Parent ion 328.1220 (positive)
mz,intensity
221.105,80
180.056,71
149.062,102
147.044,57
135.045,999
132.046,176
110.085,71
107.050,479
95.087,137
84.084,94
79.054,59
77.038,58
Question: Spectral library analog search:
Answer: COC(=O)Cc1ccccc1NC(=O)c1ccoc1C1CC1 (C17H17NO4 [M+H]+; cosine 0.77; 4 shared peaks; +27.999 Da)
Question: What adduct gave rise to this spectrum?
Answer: [M+H]+
Question: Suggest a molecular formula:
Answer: C15H21NO5S
Question: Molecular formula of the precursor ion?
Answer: C15H22NO5S+
Question: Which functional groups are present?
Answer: carboxylic acid, sulfonamide, benzene ring
Question: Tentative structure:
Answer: O=C(O)c1ccc(CNS(=O)(=O)CCC2CCOCC2)cc1
Question: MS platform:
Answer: Bruker timsTOF Pro 2
Question: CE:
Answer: 40 eV
Question: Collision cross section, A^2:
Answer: 176.9
